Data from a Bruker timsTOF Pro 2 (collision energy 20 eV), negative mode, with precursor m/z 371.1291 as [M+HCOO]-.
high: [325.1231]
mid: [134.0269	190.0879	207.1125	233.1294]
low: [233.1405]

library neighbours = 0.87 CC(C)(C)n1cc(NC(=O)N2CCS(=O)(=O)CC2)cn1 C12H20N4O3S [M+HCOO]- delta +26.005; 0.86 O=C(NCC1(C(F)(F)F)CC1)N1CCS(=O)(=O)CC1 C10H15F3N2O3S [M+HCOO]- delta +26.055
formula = C15H22N2O4S
smiles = CC(CCc1ccc(O)cc1)NC(=O)N1CCS(=O)(=O)CC1
